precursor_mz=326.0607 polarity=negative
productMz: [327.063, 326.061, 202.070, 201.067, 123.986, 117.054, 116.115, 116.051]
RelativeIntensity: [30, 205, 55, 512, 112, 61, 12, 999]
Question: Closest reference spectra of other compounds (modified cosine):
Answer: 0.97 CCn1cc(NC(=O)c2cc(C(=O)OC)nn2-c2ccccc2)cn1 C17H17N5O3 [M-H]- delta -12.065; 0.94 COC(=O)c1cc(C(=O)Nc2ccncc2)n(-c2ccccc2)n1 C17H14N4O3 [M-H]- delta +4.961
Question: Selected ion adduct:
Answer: [M-H]-
Question: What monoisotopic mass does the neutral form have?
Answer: 327.0678
Question: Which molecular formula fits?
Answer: C16H13N3O3S
Question: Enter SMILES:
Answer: COC(=O)c1cc(C(=O)Nc2ccsc2)n(-c2ccccc2)n1
Question: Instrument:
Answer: Bruker timsTOF Pro 2
Question: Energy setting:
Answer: 20 eV
Question: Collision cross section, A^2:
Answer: 180.3
